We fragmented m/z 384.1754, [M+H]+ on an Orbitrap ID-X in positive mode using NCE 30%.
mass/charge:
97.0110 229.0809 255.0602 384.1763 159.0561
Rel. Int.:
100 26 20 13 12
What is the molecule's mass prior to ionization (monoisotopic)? 383.1667. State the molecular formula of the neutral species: C21H25N3O2S. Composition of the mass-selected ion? C21H26N3O2S+. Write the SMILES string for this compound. c1(Cn2c(C)nc3cc(C(=O)NC(C)C4CCCCO4)ccc32)ccsc1.
